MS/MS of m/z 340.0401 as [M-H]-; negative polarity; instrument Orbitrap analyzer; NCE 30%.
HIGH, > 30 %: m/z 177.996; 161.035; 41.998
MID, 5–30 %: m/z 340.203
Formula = C16H11N3O4S
Smiles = [N+](=O)([O-])c1ccc2sc(C(=O)Nc3ccc(C(N)=O)cc3)cc2c1
